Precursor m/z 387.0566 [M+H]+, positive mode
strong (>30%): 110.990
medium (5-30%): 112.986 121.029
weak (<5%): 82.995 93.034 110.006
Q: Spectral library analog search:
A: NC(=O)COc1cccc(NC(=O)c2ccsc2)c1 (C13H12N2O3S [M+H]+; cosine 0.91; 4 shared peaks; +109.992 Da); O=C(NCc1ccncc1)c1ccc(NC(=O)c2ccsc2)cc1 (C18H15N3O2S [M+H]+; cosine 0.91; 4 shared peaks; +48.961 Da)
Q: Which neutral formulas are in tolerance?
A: C19H15ClN2O3S (+0.3 ppm), C15H8F2N8OS (-4.3 ppm), C14H15N2O9P (-5.7 ppm), C21H11N2O4P (+9.5 ppm); 219 CHNOPSFCl formulas within 10 ppm
Q: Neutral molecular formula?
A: C19H15ClN2O3S
Q: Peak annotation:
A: 110.990 C5H3OS+; 93.034 C6H5O+; 82.995 C4H3S+
Q: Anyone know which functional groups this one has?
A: amide; methoxy; benzene ring; thiophene; aryl chloride
Q: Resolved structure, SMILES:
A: COc1ccc(Cl)cc1NC(=O)c1ccc(NC(=O)c2cccs2)cc1
Q: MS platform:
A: Bruker timsTOF Pro 2
Q: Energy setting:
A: 60 eV
Q: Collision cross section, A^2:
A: 197.9
